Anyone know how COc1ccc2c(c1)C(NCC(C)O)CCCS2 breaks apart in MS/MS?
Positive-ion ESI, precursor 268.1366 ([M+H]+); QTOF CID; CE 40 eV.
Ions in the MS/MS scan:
INTENSE (above 30% of base peak): [165.0381 [C9H9OS+],150.0142 [C8H6OS+]]
MODERATE (5-30%): [160.0893 [C11H12O+],145.0656 [C10H9O+],121.0657 [C8H9O+],159.0814 [C11H11O+],164.0301 [C9H8OS+],144.0580 [C10H8O+]]
FAINT (below 5%): [193.0694 [C11H13OS+],134.0187 [C8H6S+],133.0118 [C8H5S+],147.0817 [C10H11O+],122.0193 [C7H6S+]]
